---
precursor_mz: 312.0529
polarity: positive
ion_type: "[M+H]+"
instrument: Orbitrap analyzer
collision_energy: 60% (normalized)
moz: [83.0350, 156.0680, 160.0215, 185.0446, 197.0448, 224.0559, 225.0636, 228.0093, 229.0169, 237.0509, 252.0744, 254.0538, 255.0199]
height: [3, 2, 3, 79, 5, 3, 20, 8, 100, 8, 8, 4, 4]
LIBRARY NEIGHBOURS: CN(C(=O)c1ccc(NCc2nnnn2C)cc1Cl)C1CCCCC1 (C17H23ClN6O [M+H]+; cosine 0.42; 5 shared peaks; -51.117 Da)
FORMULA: C12H8F3N5S
FRAGMENTS: 229.0169 C10H6F3NS+; 228.0093 C10H5F3NS+; 197.0448 C10H6F3N+
RDBE: 10
SMILES: Cn1nnnc1Sc1ccnc2cc(C(F)(F)F)ccc12
NAME: 1-methyl-1H-tetraazol-5-yl 7-(trifluoromethyl)-4-quinolinyl sulfide
